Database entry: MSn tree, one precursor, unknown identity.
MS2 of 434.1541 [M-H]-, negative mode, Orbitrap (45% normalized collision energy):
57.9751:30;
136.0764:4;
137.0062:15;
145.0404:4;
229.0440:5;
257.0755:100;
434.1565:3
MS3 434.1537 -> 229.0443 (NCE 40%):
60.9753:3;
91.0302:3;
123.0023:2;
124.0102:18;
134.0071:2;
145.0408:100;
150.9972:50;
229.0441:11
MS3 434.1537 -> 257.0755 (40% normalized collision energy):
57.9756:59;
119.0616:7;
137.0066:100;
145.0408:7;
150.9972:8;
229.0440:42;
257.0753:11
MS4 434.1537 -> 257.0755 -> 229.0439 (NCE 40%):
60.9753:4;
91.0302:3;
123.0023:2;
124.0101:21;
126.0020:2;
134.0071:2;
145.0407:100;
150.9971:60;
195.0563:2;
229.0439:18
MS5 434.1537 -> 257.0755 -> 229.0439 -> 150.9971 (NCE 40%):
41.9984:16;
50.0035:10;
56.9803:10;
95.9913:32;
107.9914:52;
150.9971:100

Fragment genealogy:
C24H24N3O3S- -(C12H15NO2)-> C12H9N2OS-
C24H24N3O3S- -(C10H11NO2)-> C14H13N2OS- -(C2H4)-> C12H9N2OS- -(C6H6)-> C6H3N2OS-
- Based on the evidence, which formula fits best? C24H25N3O3S
- Putative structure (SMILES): c1(CCNC(=O)C2CCCc3sc(NC(=O)c4ccccc4)nc32)ccccc1OC
